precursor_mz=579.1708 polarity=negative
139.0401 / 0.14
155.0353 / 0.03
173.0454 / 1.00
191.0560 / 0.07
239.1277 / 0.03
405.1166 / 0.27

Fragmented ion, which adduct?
[M-H]-
Proposed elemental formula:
C27H32O14
Fragment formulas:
191.0560 C7H11O6-, 173.0454 C7H9O5-, 139.0401 C7H7O3-
Compound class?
Organooxygen compounds / Carbohydrates and carbohydrate conjugates
Predicted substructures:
ester, phenol, alcohol, glycoside, benzene ring
Proposed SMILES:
O=C(OCC1OC(Oc2ccc(O)cc2COC(=O)C2(O)C(O)CCC(O)C2O)C(O)C(O)C1O)c1ccccc1
Instrument:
Orbitrap ID-X
Collision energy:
NCE 15
